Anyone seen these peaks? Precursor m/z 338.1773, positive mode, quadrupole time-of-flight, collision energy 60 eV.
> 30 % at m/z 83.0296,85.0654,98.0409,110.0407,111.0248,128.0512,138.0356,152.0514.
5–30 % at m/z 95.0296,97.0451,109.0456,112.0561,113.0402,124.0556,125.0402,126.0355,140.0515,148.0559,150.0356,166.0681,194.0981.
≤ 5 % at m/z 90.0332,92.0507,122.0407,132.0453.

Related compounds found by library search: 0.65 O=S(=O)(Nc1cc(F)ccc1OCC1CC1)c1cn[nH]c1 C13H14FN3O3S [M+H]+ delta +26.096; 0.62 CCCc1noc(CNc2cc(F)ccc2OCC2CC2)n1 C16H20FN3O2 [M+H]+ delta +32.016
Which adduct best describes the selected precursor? [M+H]+
Which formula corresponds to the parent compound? C18H24FNO4
What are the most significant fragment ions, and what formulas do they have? 138.0356 C7H5FNO+, 128.0512 C6H7FNO+, 111.0248 C6H4FO+, 98.0409 C5H5FN+, 85.0654 C5H9O+
Which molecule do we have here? 2-(cyclopentyloxy)-N-{5-fluoro-2-[(oxolan-2-yl)methoxy]phenyl}acetamide
Identify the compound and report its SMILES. O=C(COC1CCCC1)Nc1cc(F)ccc1OCC1CCCO1
